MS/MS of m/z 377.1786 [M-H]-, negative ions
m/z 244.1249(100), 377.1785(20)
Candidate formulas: C22H23FN4O (+0.8 ppm), C24H27ClN2 (-1.1 ppm), C24H26O4 (+7.3 ppm), C16H30N2O6S (+9.0 ppm), C10H29ClFN8O2P (+9.3 ppm); 73 CHNOPSFCl formulas within 10 ppm. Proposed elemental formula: C22H23FN4O. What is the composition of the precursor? C22H22FN4O-. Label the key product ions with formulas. 244.1249 C14H15FN3-. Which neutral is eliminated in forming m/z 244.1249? C8H7NO. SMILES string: Cc1ccc(CC(=O)N2CCCCC2c2ncc(-c3cccc(F)c3)[nH]2)cn1. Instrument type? Bruker timsTOF Pro 2. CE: 20 eV. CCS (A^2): 201.5.
